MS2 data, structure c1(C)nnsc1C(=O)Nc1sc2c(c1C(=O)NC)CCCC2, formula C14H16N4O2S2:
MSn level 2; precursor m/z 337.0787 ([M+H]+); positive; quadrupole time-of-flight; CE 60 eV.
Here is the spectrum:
> 30 %	206.0280	150.0380
5–30 %	178.0327	116.0498	216.0482	91.0546	123.0264	135.0268	117.0572	138.0013	133.0111
